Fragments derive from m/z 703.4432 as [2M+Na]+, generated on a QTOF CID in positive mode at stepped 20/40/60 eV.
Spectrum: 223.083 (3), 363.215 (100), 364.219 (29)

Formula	C20H28N4O
Smiles	Cc1ccc2c(CCNC(=O)N3CCC(N4CCCC4)C3)c[nH]c2c1
